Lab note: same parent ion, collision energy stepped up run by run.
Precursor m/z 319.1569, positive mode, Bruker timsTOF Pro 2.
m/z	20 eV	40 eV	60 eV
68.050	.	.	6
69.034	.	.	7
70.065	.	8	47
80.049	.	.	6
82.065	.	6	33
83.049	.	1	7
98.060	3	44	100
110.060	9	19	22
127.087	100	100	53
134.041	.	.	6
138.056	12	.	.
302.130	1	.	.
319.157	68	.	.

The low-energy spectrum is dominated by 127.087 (C6H11N2O+), the high-energy spectrum by 98.060 (C5H8NO+).
- What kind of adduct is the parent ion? [M+H]+
- Determine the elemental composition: C16H19FN4O2
- Top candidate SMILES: c1c(C#N)ccc(F)c1CN(C)C(=O)CN1CCC(C(N)=O)C1
